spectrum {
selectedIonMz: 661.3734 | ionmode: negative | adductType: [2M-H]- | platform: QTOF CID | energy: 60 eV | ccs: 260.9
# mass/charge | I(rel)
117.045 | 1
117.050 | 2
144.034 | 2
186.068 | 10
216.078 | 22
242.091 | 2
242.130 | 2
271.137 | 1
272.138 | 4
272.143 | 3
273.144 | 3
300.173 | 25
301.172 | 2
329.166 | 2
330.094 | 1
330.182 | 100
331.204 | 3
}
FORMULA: C18H25N3O3
SMILES: CCC1(CC)C(NC(=O)c2ccc3[nH]c(CO)nc3c2)CC1OC
